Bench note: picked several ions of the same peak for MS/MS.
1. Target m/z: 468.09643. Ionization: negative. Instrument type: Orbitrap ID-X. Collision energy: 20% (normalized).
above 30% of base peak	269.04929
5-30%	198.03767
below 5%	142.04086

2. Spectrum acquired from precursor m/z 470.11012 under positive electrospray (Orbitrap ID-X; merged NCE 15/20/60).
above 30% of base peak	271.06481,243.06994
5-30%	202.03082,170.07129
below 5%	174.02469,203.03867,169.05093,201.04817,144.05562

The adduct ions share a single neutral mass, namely 469.1037 from 468.09643 as [M-H]-; 469.1028 from 470.11012 as [M+H]+.
Formula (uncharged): C25H19N5OS2
Formula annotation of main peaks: from the [M+H]+ precursor, 271.06481 C13H11N4OS+; 243.06994 C12H11N4S+; 203.03867 C9H7N4S+; 202.03082 C9H6N4S+
Assigned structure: CCC(Sc1nnc2c(n1)[nH]c1ccccc12)C(=O)N1c2ccccc2Sc2ccccc21
Compound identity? inauhzin
